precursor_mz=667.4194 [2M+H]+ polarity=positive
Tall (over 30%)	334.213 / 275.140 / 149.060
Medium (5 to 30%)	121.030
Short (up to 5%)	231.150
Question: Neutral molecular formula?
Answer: C18H27N3O3
Question: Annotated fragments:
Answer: 334.213 C18H28N3O3+, 275.140 C15H19N2O3+, 149.060 C9H9O2+
Question: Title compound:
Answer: 1-[1-(4-ethoxybenzoyl)piperidin-4-yl]-3-ethyl-3-methylurea
Question: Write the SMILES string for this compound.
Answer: CCOc1ccc(C(=O)N2CCC(NC(=O)N(C)CC)CC2)cc1
Question: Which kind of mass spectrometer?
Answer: Bruker timsTOF Pro 2
Question: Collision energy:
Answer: stepped 20/40/60 eV
Question: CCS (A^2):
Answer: 268.5
